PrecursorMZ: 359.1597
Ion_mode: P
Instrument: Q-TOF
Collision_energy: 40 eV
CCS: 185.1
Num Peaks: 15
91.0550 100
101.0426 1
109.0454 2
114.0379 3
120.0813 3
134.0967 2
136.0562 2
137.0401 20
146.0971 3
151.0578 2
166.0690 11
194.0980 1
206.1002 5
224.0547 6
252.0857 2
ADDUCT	[M+H]+
FORMULA	C20H23FN2OS
SMILES	c1ccc(CN2CCSCC2CNC(=O)c2ccc(C)c(F)c2)cc1
